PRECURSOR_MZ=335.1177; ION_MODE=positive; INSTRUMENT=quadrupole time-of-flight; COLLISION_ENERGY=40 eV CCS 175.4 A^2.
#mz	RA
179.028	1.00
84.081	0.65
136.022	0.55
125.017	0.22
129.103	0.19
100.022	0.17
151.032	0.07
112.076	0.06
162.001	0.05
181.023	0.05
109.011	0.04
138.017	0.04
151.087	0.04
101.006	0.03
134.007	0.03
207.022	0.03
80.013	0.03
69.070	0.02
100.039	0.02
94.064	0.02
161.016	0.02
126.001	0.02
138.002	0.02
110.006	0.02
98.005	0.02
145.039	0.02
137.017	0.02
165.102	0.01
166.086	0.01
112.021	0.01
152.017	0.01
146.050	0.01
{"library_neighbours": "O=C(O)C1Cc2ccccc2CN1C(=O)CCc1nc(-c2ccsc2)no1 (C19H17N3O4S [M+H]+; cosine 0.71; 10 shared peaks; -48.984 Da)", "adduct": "[M+H]+", "formula": "C15H18N4O3S", "smiles": "C1CCNC(=O)C(NC(=O)CCc2nc(-c3ccsc3)no2)C1"}
